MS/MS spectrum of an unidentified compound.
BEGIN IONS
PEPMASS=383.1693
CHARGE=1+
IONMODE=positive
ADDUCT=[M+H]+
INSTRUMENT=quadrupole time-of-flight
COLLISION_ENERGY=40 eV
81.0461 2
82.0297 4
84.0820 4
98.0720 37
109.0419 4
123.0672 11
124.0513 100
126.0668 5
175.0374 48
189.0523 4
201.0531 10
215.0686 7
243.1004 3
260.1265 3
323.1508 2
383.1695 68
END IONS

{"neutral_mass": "382.1617", "precursor_ion": "C18H22F3N4O2+", "fragments": "215.0686 C11H10F3O+; 201.0531 C10H8F3O+; 175.0374 C8H6F3O+; 98.0720 C4H8N3+; 84.0820 C5H10N+", "formula": "C18H21F3N4O2", "rdbe": "9", "groups": "amide, aniline nitrogen, benzene ring, pyrrolidine, pyrazole, trifluoromethyl", "smiles": "Cn1ncc(C(=O)N2CCCC2(C)Cc2ccc(OC(F)(F)F)cc2)c1N", "name": "1-methyl-4-(2-methyl-2-{[4-(trifluoromethoxy)phenyl]methyl}pyrrolidine-1-carbonyl)-1H-pyrazol-5-amine"}
